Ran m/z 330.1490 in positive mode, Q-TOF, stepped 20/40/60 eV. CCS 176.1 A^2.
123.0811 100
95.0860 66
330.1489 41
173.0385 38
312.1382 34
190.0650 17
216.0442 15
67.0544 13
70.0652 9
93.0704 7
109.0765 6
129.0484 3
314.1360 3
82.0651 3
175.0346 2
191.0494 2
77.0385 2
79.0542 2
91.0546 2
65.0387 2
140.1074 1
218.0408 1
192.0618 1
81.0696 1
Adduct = [M+H]+
Neutral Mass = 329.1409
Formula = C14H23N3O4S
Fragments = 312.1382 C14H22N3O3S+; 123.0811 C8H11O+; 95.0860 C7H11+
Rdbe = 5
Groups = carboxylic acid; sulfonamide; imidazole
Name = rac-(1R,2S)-2-[2-(propan-2-yl)-1H-imidazole-4-sulfonamido]cycloheptane-1-carboxylic acid
Smiles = CC(C)c1nc(S(=O)(=O)NC2CCCCCC2C(=O)O)c[nH]1
